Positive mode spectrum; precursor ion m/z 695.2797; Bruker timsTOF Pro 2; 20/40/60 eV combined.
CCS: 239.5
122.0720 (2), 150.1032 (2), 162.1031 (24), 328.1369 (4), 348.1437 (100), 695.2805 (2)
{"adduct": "[2M+H]+", "formula": "C17H16F3N5", "smiles": "N#Cc1ccc(C(F)(F)F)c(NCc2nnc(C3CC3)n2C2CC2)c1", "name": "3-{[(4,5-dicyclopropyl-4H-1,2,4-triazol-3-yl)methyl]amino}-4-(trifluoromethyl)benzonitrile"}
